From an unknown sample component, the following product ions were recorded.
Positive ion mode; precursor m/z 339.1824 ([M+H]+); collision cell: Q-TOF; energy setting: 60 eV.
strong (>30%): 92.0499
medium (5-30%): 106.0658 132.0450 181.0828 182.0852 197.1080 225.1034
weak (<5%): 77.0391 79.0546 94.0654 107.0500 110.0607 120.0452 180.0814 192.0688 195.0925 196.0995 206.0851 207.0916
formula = C19H22N4O2
smiles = c1ccc(C)nc1C(=O)Nc1ccccc1CN1CCCC1C(N)=O
